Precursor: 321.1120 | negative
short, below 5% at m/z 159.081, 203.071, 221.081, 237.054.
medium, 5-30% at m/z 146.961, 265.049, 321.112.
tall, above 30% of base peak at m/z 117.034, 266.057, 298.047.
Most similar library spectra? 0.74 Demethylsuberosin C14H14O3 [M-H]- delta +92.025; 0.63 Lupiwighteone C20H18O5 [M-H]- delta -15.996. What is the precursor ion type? [M-H]-. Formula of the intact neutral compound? C20H18O4. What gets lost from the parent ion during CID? C4H8 (butene) to 265.049. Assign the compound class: Phenylpropanoids and polyketides > Flavonoids > Flavones. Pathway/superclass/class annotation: Shikimates and Phenylpropanoids; Flavonoids; Flavones. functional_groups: phenol; benzene ring; prenyl. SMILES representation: c1c(-c2ccc(O)cc2)oc2cc(O)c(CC=C(C)C)cc2c1=O. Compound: Licoflavone A. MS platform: Orbitrap ID-X. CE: NCE 45%.
